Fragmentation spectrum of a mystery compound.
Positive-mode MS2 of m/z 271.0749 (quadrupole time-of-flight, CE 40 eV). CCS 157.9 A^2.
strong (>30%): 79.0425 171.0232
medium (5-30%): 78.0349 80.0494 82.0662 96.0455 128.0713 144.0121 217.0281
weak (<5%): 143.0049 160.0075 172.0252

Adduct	[M+H]+
Neutral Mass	270.0674
Precursor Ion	C11H15N2O4S+
Fragments	171.0232 C6H7N2O2S+, 144.0121 C5H6NO2S+, 79.0425 C5H5N+
Formula	C11H14N2O4S
Rdbe	6
Groups	carboxylic acid, sulfonamide, pyridine
Smiles	O=C(O)CN(C1CCC1)S(=O)(=O)c1cccnc1
